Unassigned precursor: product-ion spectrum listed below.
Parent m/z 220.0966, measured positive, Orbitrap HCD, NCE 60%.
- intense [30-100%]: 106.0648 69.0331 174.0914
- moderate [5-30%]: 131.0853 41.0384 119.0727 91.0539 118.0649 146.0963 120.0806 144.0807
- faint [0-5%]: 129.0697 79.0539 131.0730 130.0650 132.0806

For [M+H]+ the neutral molecule weighs 220.0966 - 1.0073 = 219.0893.
Mass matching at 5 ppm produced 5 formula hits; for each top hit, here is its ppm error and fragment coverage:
C10H15F2NS 0.0 ppm, 47%
C12H13NO3 -1.0 ppm, 100%
C7H14ClN5O +2.9 ppm, 26%
C6H14N5O2P +3.7 ppm, 51%
C7H13F4NO2 +4.9 ppm, 0%
m/z 174.0914 unexplained by C6H14N5O2P; explained by C12H13NO3 as C11H12NO+.
Taking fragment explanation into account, C12H13NO3 ranks highest (-1.0 ppm; RDBE 7).
Interpreting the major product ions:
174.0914 C11H12NO+, loss of formic acid (or H2O + CO) (CH2O2)
131.0853 C10H11+, loss of C2H3NO3
106.0648 C7H8N+, loss of C5H6O3
69.0331 C4H5O+, loss of C8H9NO2
41.0384 C3H5+, loss of C9H9NO3
Annotation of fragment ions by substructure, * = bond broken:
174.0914 *Cc1ccc(N2CCCC2=O)cc1
69.0331 *CCCC(*)=O
Final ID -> O=C(O)Cc1ccc(N2CCCC2=O)cc1 | C12H13NO3
